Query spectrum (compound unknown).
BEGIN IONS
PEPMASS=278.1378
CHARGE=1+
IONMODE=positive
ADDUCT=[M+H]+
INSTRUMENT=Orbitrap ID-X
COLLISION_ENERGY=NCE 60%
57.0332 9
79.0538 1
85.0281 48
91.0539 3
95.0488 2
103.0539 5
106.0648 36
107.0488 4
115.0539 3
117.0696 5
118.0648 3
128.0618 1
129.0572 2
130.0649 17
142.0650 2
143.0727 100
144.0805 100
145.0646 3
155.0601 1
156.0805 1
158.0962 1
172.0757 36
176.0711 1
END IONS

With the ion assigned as [M+H]+, the free molecule has mass 278.1378 - 1.0073 = 277.1305.
Mass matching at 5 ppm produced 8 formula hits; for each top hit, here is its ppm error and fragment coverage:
C9H20N5O3P +0.5 ppm, 92%
C8H16FN7O3 +2.4 ppm, 89%
C15H19NO4 -3.2 ppm, 99%
The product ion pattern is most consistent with C15H19NO4 (mass error -3.2 ppm, RDBE 7).
Fragment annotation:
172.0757 C11H10NO+, loss of C4H10O3
144.0805 C10H10N+, loss of C5H10O4
143.0727 C10H9N+, loss of C5H11O4
130.0649 C9H8N+, loss of C6H12O4
117.0696 C9H9+, loss of C6H11NO4
106.0648 C7H8N+, loss of C8H12O4
103.0539 C8H7+, loss of C7H13NO4
85.0281 C4H5O2+, loss of C11H15NO2
57.0332 C3H5O+, loss of C12H15NO3
Putative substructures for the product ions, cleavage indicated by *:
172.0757 *Cc1ccc(NC(=O)C2CC2*)cc1
106.0648 *Cc1ccc(N*)cc1
103.0539 *CCc1ccc(*)cc1
85.0281 *OC1CC1C(*)=O
Candidate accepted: CCOC1CC1C(=O)Nc1ccc(CCC(=O)O)cc1, C15H19NO4.
